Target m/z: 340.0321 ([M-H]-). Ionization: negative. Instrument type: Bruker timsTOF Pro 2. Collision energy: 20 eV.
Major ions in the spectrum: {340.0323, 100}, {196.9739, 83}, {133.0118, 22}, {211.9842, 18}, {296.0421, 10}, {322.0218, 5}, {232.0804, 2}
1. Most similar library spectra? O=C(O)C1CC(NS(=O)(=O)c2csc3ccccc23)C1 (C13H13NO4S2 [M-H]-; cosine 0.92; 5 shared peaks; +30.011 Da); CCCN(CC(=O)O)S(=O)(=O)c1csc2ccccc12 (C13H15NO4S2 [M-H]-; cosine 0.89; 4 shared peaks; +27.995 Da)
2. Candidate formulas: C14H15NO5S2 (+0.6 ppm), C7H12F4N3O6P (-1.8 ppm), C18H7N5OS (+6.6 ppm); 104 CHNOPSFCl formulas within 10 ppm
3. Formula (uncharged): C14H15NO5S2
4. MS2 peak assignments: 322.0218 C14H12NO4S2-, 296.0421 C13H14NO3S2-, 211.9842 C8H6NO2S2-, 196.9739 C8H5O2S2-, 133.0118 C8H5S-
5. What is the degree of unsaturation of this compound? 8
6. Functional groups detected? carboxylic acid; sulfonamide; benzene ring; thiophene
7. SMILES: C1(C(NS(=O)(=O)c2csc3ccccc23)C(=O)O)CCOC1
